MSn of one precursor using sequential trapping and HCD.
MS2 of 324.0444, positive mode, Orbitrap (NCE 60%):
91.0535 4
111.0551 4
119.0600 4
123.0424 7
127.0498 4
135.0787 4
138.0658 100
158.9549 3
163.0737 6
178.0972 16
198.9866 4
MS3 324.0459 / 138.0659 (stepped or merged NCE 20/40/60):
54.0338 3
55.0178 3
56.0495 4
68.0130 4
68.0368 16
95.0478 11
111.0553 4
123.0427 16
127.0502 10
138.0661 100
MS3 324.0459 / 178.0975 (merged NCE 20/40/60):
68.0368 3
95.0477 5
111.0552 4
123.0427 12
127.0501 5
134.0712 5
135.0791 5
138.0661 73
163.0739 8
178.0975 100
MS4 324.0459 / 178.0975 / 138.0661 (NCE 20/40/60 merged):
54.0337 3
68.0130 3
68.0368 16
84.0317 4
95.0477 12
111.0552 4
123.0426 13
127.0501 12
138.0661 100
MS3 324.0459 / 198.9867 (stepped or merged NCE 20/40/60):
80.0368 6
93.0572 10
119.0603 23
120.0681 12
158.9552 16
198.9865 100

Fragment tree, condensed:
C12H15BrN5O+, minus C6H7BrN2 gives C6H8N3O+
C12H15BrN5O+, minus C3H3BrN2 gives C9H12N3O+, minus C3H4 gives C6H8N3O+
C12H15BrN5O+, minus C5H7N3O gives C7H8BrN2+
What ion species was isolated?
[M+H]+
MolecularFormula:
C12H14BrN5O
Can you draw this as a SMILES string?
COc1cnc(N2CC(Cn3cc(Br)cn3)C2)nc1
